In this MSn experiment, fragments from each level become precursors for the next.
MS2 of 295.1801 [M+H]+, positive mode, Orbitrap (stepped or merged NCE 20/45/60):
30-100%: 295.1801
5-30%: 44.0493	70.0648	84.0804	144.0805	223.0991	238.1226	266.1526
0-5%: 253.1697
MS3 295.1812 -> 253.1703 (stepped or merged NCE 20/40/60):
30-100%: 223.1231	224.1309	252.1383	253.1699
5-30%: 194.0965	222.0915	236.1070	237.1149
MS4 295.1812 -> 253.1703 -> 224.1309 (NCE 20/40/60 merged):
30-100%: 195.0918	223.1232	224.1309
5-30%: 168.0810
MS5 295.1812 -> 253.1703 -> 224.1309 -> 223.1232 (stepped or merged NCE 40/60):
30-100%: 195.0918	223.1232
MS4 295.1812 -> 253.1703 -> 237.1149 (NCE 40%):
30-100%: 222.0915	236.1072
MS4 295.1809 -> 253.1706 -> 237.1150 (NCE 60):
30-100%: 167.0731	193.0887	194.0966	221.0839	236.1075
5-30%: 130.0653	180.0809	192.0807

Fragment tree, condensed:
C19H23N2O+ -(C2H2O)-> C17H21N2+ -(C2H5)-> C15H16N2+ -(H)-> C15H15N2+
Q: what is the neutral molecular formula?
C19H22N2O
Putative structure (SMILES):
CCC12CCCN3CCc4c(n(c5ccccc45)C(=O)C1)C32
Compound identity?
eburnamonine
Occurs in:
Kopsia griffithii, Kopsia pauciflora, among others
